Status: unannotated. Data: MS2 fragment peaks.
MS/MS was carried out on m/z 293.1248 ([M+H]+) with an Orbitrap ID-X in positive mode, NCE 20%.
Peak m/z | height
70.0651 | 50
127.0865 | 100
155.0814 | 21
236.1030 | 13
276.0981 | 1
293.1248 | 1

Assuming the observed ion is [M+H]+, M is 293.1248 - 1.0073 = 292.1175 Da.
Mass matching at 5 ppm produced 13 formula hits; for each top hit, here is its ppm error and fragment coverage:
C13H16N4O4 +1.3 ppm, 100%
C10H17FN4O5 -2.7 ppm, 100%
C8H17ClN8O2 +4.2 ppm, 100%
Tie-break: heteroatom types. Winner C13H16N4O4 (+1.3 ppm, RDBE 8); runner-up C10H17FN4O5 needs more element kinds.
With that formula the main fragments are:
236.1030 C11H14N3O3+, loss of C2H3NO
155.0814 C7H11N2O2+, loss of C6H6N2O2
127.0865 C6H11N2O+, loss of C7H6N2O3
70.0651 C4H8N+, loss of C9H9N3O4; pyrrolinium (proline/pyrrolidine immonium)
Here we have Glycyl-N-(4-nitrophenyl)-L-prolinamide, C13H16N4O4, whose SMILES is NCC(=O)N1CCCC1C(=O)Nc1ccc([N+](=O)[O-])cc1.
